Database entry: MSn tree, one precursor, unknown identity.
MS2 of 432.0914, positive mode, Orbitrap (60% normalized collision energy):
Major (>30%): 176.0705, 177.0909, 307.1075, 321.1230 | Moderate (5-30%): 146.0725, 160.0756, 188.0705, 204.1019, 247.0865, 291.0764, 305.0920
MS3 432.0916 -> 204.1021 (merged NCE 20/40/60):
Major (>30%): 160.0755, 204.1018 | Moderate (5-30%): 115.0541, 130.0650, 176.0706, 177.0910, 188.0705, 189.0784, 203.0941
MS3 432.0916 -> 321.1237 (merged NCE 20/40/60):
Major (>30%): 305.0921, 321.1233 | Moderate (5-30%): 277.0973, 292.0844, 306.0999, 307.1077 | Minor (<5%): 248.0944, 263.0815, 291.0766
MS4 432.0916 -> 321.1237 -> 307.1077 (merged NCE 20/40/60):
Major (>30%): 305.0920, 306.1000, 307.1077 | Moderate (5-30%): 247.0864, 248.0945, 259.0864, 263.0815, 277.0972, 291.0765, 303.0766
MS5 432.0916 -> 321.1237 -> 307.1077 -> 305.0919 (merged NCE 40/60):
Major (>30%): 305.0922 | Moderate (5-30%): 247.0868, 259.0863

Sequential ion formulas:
C20H23BrN3O3+ -(C8H9BrN2O)-> C12H14NO2+
C20H23BrN3O3+ -(CH6BrN)-> C19H17N2O3+ -(CH2)-> C18H15N2O3+ -(H2)-> C18H13N2O3+
- Fragmented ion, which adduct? [M+H]+
- Formula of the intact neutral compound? C20H22BrN3O3
- Give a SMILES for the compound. CNC(=O)N1N=C(c2ccc(Br)cc2)c2cc(OC)c(OC)cc2CC1C
